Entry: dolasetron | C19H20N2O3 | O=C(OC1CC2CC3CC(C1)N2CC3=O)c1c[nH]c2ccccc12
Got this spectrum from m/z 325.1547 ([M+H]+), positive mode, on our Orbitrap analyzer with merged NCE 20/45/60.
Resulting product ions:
m/z (Th) = 164.1072; 325.1552; 96.0442; 97.0521; 144.0445; 68.0493; 136.1121; 79.0540
Int. = 100; 41; 18; 9; 9; 6; 5; 4
